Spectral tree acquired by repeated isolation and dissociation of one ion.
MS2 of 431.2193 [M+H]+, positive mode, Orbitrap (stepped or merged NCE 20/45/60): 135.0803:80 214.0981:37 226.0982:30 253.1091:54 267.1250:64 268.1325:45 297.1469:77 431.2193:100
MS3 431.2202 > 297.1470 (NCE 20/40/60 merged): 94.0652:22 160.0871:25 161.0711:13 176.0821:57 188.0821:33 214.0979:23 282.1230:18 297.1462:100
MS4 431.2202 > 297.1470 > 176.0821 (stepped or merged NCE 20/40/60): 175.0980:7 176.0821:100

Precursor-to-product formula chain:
C24H27N6O2+ -(C9H10O)-> C15H17N6O+ -(C6H7N3)-> C9H10N3O+
{"formula": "C24H26N6O2", "smiles": "COc1ccc(C(C)Nc2nnc(-c3ccc(-n4cnc(C)c4)c(OC)n3)cc2C)cc1", "name": "A beta 42-IN-2"}
